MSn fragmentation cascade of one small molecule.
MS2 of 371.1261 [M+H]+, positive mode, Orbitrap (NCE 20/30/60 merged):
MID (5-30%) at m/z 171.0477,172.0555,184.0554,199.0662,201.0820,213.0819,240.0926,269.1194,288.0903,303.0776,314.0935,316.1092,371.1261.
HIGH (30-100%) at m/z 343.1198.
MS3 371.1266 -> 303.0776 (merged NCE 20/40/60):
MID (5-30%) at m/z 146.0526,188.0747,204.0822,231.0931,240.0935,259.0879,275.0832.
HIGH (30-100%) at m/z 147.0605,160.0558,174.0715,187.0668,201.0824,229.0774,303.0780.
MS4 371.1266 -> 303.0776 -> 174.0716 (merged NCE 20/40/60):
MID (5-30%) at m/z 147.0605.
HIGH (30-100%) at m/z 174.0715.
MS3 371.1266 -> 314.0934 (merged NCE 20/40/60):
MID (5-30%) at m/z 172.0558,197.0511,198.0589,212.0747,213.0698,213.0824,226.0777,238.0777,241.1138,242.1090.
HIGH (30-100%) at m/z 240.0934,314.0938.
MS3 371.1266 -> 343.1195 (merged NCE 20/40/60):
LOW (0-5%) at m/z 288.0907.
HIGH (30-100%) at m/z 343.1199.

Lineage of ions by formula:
C17H16FN6O3+ -(CH8O3)-> C16H8FN6+
C17H16FN6O3+ -(N2)-> C17H16FN4O3+
- Deduce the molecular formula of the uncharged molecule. C17H15FN6O3
- Which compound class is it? Pyridines and derivatives / Phenylpyridines
- Identify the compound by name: Tedizolid
- Elucidated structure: Cn1nnc(-c2ccc(-c3ccc(N4CC(CO)OC4=O)cc3F)cn2)n1
